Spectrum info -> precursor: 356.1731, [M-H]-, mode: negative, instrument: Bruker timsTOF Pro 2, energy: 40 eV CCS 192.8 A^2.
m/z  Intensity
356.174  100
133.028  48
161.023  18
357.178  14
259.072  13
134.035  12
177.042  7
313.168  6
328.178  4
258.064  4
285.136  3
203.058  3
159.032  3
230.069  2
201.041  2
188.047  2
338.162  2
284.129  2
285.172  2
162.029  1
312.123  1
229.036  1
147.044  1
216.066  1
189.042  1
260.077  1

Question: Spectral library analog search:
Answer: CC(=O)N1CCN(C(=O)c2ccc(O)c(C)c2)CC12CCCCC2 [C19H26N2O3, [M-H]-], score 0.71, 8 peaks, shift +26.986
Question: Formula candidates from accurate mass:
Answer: C18H23N5O3 (+0.8 ppm), C13H23F4N5O2 (+4.4 ppm), C15H29F2NO4S (+5.2 ppm), C10H28ClN9OS (-6.2 ppm), C12H28ClN5O5 (+6.9 ppm); 45 CHNOPSFCl formulas within 10 ppm
Question: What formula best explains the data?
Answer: C18H23N5O3
Question: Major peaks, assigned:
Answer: 313.168 C17H21N4O2-; 259.072 C11H9N5O3-; 177.042 C7H5N4O2-
Question: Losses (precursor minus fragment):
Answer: CHNO (isocyanic acid) to 313.168
Question: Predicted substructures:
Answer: amide; lactam; pyridine; piperazine; imidazole
Question: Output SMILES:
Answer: O=C1NCCN(C(=O)c2ccc3[nH]c(=O)[nH]c3n2)C1CC1CCCCC1
